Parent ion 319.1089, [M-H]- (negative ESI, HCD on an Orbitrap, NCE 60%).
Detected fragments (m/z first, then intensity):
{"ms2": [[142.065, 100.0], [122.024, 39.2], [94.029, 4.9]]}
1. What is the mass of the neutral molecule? 320.1161
2. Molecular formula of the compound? C19H16N2O3
3. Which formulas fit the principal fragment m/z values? 94.029 C5H4NO-
4. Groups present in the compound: urea, benzene ring
5. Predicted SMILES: O=C(Nc1ccc2c(c1)OCCO2)Nc1cccc2ccccc12
